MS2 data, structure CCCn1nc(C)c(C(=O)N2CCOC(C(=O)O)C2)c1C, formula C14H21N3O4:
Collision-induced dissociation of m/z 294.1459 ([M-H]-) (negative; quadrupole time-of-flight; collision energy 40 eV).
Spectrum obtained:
**30-100%** 137.1079 [C8H13N2-]
**5-30%** 107.0594	181.0981	206.1303 [C11H16N3O-]	208.1087 [C10H14N3O2-]	224.1428
